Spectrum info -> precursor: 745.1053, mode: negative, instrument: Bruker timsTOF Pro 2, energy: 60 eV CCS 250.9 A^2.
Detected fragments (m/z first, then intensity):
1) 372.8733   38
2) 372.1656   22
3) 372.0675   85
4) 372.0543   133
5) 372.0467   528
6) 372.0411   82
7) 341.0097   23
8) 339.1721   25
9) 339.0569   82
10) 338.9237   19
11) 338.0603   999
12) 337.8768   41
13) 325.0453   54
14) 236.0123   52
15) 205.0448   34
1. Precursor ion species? [2M-H]-
2. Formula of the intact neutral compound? C17H15N3O3S2
3. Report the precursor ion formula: C34H29N6O6S4-
4. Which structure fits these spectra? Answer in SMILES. [N+](=O)([O-])c1cccc(CSc2nc3sc4c(c3c(=O)[nH]2)CCCC4)c1
